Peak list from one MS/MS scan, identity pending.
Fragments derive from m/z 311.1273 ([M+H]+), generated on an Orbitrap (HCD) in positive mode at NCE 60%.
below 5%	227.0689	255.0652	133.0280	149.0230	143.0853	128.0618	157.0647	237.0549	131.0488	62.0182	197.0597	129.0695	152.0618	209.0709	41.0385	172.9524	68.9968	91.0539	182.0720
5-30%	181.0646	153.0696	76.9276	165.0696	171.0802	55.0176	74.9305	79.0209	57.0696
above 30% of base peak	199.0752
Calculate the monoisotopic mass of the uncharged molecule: 310.1205. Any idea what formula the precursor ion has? C19H19O4+. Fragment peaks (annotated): 227.0689 C14H11O3+, 57.0696 C4H9+, 55.0176 C3H3O+. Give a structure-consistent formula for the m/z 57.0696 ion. C4H9+. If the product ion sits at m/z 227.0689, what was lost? C5H8O. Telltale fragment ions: 57.0696 = butyl cation. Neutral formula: C19H18O4. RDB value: 11. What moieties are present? phenol; benzene ring. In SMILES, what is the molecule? CCCCOc1ccc(-c2cc3ccc(O)cc3oc2=O)cc1.
